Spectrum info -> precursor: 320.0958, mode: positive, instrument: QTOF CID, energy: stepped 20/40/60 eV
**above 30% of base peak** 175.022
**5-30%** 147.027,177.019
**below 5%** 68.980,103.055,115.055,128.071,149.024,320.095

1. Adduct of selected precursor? [M+H]+
2. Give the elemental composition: C16H17NO4S
3. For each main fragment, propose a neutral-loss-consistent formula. 175.022 C10H7OS+, 147.027 C9H7S+
4. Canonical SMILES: Cc1c(C(=O)N2CCOC(CC(=O)O)C2)sc2ccccc12
